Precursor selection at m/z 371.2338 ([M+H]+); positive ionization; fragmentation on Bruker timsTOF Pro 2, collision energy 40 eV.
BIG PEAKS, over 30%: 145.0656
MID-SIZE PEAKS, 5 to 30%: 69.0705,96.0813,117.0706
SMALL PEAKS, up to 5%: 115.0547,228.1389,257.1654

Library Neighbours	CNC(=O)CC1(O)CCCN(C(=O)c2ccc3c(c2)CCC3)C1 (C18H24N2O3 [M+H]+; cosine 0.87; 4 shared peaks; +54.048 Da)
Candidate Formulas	C22H30N2O3 (+2.4 ppm), C12H31FN8O2S (-2.6 ppm), C15H27FN8O2 (+6.5 ppm); 43 CHNOPSFCl formulas within 10 ppm
Formula	C22H30N2O3
Smiles	C=CC(C)(C)C(=O)N1CCC(O)(CNC(=O)c2cccc3c2CCC3)CC1
